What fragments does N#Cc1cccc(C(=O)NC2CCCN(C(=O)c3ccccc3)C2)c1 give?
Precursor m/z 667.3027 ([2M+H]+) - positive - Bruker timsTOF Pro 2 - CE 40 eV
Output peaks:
84.0809=11,
105.0336=42,
188.1076=4,
212.1191=6,
334.1557=100
CCS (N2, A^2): 240.2
